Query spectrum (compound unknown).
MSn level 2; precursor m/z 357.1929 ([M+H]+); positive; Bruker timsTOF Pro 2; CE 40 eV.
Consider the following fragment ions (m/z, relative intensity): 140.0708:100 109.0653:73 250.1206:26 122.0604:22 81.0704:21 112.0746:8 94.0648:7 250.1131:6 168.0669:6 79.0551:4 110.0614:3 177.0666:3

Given [M+H]+, one obtains M = 357.1929 - 1.0073 = 356.1856 Da.
How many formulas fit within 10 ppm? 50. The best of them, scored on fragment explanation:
C12H24N10OS +0.3 ppm, 100%
C16H25FN4O4 -1.0 ppm, 100%
C19H24N4O3 +2.2 ppm, 98%
C17H29N2O4P -2.4 ppm, 100%
Tied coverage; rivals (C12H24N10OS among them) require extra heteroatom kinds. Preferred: C19H24N4O3, +2.2 ppm, RDBE 10.
Proposed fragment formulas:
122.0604 C7H8NO+, loss of C12H17N3O2
112.0746 C6H10NO+, loss of C13H15N3O2
109.0653 C7H9O+, loss of C12H16N4O2
94.0648 C6H8N+, loss of C13H17N3O3
81.0704 C6H9+, loss of C13H16N4O3
Assign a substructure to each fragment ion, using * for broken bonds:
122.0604 *N(*)C(=O)C1=C(C)CCC1
109.0653 *C(=O)C1=C(C)CCC1
81.0704 *C1=C(C)CCC1
The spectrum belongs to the C19H24N4O3 compound C1CC(C)=C(C(=O)N2CC(N3CC(c4nc(C5CC5)no4)CC3=O)C2)C1.
